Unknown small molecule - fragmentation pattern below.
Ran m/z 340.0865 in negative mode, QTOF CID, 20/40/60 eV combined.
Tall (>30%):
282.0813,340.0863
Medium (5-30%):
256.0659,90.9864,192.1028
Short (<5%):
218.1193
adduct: [M-H]-
formula: C15H19NO6S
smiles: CC1CN(C(=O)c2cccc(OCC(=O)O)c2)CCS(=O)(=O)C1
